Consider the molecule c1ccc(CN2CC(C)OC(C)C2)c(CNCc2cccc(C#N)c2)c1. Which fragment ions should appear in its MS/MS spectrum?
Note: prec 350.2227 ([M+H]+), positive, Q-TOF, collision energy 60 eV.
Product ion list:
77.0396   11, 79.0552   11, 89.0395   13, 91.0550   4, 103.0551   13, 105.0706   100, 116.0502   50, 118.0661   25, 178.0788   3, 179.0857   3, 190.0654   4, 191.0737   3
